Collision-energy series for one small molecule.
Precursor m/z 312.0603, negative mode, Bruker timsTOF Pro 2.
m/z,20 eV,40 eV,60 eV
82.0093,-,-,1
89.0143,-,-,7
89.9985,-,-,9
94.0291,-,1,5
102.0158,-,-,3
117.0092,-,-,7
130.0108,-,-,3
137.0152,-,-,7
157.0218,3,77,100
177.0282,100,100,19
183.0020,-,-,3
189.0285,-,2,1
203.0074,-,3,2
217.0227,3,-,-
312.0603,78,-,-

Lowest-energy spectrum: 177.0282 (C6H4F3N2O-) on top. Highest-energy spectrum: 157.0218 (C6H3F2N2O-) on top.
adduct	[M-H]-
fragments	177.0282 C6H4F3N2O-, 157.0218 C6H3F2N2O-
formula	C13H10F3N3O3
smiles	O=c1[nH]cc(C(F)(F)F)cc1NC(=O)Cn1ccccc1=O
